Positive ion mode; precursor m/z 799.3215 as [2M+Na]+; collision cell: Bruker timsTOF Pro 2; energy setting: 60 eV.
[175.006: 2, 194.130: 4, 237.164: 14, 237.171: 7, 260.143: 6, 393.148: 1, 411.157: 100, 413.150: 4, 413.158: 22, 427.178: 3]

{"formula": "C20H25ClN4O2", "groups": "amide, secondary amine, benzene ring, piperidine, aryl chloride", "smiles": "O=C(CCc1nc(-c2ccc(Cl)cc2)no1)N1CCC2(CCNCC2)CC1", "name": "3-[3-(4-chlorophenyl)-1,2,4-oxadiazol-5-yl]-1-{3,9-diazaspiro[5.5]undecan-3-yl}propan-1-one"}
